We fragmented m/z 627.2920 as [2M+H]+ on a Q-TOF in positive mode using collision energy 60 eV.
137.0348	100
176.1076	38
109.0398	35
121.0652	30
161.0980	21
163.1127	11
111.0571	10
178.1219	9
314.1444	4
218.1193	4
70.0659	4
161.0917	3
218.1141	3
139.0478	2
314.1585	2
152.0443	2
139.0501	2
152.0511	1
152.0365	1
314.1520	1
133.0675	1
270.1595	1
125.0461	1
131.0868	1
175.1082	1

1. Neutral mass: 313.1426
2. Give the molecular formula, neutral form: C17H19N3O3
3. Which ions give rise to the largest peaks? 176.1076 C11H14NO+, 161.0980 C11H13O+, 137.0348 C6H5N2O2+, 121.0652 C8H9O+, 109.0398 C5H5N2O+
4. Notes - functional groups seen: amide, methoxy, benzene ring, pyrrolidine, pyrimidine
5. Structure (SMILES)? COc1ccc(C2CCCN2C(=O)Cn2cccnc2=O)cc1
